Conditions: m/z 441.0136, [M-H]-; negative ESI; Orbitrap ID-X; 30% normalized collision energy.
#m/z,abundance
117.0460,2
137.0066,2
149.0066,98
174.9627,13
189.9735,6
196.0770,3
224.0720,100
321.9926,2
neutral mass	442.0213
precursor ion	C21H14ClN2O3S2-
fragments	174.9627 C6H4ClO2S-; 149.0066 C8H5OS-
formula	C21H15ClN2O3S2
rdbe	15
groups	lactam; sulfonamide; thioether; benzene ring; aryl chloride
smiles	c1(N2C(=O)C(c3ccccc3)SC2=NS(=O)(=O)c2ccc(Cl)cc2)ccccc1
